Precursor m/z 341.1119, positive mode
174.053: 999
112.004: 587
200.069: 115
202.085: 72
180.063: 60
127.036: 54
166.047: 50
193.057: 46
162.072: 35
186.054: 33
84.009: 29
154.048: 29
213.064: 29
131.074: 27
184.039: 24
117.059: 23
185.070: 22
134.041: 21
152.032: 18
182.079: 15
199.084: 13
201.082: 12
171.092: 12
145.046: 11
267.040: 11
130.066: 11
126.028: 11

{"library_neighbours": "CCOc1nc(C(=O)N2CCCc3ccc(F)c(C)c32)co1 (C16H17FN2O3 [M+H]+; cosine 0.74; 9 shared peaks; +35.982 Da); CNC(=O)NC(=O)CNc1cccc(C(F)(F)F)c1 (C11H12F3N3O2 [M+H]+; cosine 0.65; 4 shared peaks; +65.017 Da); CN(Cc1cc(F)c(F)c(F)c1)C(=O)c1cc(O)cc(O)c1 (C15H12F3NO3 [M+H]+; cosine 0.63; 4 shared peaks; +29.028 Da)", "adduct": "[M+H]+", "formula": "C16H15F3N2O3", "fragments": "202.085 C10H11F3N+; 200.069 C10H9F3N+; 174.053 C8H7F3N+; 112.004 C4H2NO3+", "groups": "amide; benzene ring; trifluoromethyl", "name": "1-(2-ethoxy-1,3-oxazole-4-carbonyl)-5-(trifluoromethyl)-1,2,3,4-tetrahydroquinoline", "smiles": "CCOc1nc(C(=O)N2CCCc3c2cccc3C(F)(F)F)co1", "instrument": "Bruker timsTOF Pro 2", "collision_energy": "60 eV", "ccs": "172.8"}
